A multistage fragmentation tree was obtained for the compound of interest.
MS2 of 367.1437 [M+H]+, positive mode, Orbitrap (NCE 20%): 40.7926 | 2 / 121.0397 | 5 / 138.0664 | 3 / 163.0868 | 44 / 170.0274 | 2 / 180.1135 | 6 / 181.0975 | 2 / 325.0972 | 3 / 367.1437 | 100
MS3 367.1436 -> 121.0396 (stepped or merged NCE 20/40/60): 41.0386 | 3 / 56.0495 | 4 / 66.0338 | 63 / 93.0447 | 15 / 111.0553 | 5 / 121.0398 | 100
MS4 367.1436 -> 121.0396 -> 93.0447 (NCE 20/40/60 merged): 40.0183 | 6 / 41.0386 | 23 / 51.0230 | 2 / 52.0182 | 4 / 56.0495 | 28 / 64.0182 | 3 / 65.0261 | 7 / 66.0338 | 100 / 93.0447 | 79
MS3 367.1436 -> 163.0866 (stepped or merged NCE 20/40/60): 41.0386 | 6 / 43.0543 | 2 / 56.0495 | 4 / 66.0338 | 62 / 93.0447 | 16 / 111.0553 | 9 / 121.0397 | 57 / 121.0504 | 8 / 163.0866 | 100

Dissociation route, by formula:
C16H23N4O4S+ -(C10H18N2O3S)-> C6H5N2O+ -(CO)-> C5H5N2+
C16H23N4O4S+ -(C7H12N2O3S)-> C9H11N2O+
formula	C16H22N4O4S
smiles	c1(NC(C)C)ccc(C(=O)N2CC3(C2)C(C(N)=O)CCS3(=O)=O)cn1
